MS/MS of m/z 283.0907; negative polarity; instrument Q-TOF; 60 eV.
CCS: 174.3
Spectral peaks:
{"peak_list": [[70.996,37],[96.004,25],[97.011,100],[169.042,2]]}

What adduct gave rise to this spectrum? [M-H]-. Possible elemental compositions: C16H16N2OS (-1.3 ppm), C12H19ClF2O3 (-3.9 ppm), C8H17FN4O4S (+8.9 ppm); 30 CHNOPSFCl formulas within 10 ppm. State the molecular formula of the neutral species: C16H16N2OS. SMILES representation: C(#N)C(C)(C)c1ccc(NC(=O)c2sccc2C)cc1. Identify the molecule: N-[4-(1-cyano-1-methylethyl)phenyl]-3-methylthiophene-2-carboxamide.
